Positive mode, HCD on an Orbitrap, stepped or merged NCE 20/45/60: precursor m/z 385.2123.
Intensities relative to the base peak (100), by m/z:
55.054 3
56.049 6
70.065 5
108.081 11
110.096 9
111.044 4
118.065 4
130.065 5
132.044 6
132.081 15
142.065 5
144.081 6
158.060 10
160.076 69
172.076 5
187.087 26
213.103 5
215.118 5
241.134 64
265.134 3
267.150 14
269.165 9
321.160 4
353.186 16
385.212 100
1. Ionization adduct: [M+H]+
2. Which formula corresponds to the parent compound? C22H28N2O4
3. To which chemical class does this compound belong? Organoheterocyclic compounds / Indolizidines
4. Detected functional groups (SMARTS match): ester; lactam; methoxy; tertiary amine; benzene ring; piperidine; pyrrolidine
5. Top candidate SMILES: COC(=O)C(=COC)C1CC2N(CCC23C(=O)Nc2ccccc23)CC1CC
6. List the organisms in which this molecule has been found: Uncaria rhynchophylla, Uncaria tomentosa, Uncaria attenuata and others
